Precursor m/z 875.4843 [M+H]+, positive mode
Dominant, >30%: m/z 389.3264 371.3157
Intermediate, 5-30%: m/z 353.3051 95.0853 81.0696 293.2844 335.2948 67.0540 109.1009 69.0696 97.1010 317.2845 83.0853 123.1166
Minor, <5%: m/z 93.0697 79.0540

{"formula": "C40H74O20", "class": "Fatty acyl glycosides", "smiles": "CC(CCCCCC(CCCCCCCCCCCC(CC(=O)O)OC1OC(CO)C(O)C(O)C1O)OC1OC(CO)C(O)C(O)C1O)OC1OC(CO)C(O)C(O)C1O", "instrument": "Orbitrap ID-X", "collision_energy": "merged NCE 15/20/60"}
